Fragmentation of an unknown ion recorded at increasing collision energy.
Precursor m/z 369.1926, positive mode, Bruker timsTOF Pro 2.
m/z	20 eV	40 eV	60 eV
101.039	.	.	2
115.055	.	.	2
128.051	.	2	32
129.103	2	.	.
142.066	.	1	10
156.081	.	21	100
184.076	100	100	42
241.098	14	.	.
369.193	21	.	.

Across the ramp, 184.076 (C12H10NO+) is the base peak at the low end and 156.081 (C11H10N+) at the high end.
Q: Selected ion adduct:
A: [M+H]+
Q: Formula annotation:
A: C20H24N4O3
Q: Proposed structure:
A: CNC(=O)C1CCCN1C(=O)CNC(=O)CCc1ccc2ccccc2n1
